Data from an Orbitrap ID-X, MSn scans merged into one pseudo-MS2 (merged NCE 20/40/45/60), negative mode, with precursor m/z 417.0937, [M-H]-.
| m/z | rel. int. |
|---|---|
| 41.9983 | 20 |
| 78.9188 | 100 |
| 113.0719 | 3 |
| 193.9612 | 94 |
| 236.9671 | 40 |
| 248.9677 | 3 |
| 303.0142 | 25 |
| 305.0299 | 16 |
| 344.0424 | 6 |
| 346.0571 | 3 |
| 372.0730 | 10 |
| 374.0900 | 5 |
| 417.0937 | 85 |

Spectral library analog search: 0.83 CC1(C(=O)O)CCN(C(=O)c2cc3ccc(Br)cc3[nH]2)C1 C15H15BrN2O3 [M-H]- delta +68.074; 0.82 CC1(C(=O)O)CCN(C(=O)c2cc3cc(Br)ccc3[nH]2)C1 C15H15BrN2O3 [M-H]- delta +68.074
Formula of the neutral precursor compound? C19H23BrN4O2
Ion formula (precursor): C19H22BrN4O2-
Identify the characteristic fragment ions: 78.9188 = bromide, 41.9983 = cyanate
Compound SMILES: NC(=O)C1CCCN1C1CCN(C(=O)c2cc3c(Br)cccc3[nH]2)CC1
Common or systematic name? 1-[1-(4-bromo-1H-indole-2-carbonyl)piperidin-4-yl]pyrrolidine-2-carboxamide
